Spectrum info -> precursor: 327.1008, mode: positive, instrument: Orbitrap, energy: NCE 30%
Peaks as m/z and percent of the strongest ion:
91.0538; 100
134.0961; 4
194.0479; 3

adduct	[M+H]+
formula	C17H15ClN4O
precursor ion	C17H16ClN4O+
fragments	194.0479 C9H9ClN3+, 134.0961 C9H12N+, 91.0538 C7H7+
diagnostic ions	91.0538 = benzyl/tropylium
smiles	N#Cc1cnc(N2CCN(Cc3ccccc3)C(=O)C2)c(Cl)c1
